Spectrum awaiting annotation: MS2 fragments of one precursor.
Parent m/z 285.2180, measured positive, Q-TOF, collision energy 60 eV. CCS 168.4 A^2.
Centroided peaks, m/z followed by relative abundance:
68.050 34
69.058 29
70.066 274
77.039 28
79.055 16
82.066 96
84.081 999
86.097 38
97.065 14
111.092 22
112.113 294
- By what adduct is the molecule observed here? [M+H]+
- Identify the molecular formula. C15H28N2O3
- Molecular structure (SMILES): CC(C)N1CCCC(N(C)C2(CO)CCOCC2)C1=O
- Name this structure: 3-{[4-(hydroxymethyl)oxan-4-yl](methyl)amino}-1-(propan-2-yl)piperidin-2-one
